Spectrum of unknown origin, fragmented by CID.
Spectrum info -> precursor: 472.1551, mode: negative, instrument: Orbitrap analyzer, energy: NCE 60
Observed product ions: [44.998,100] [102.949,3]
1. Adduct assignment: [M+HCOO]-
2. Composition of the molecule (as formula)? C22H25N3O4S
3. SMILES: S1(=O)(=O)CCCN1c1cccc(C(=O)N2CCN(c3ccc(C(C)=O)cc3)CC2)c1
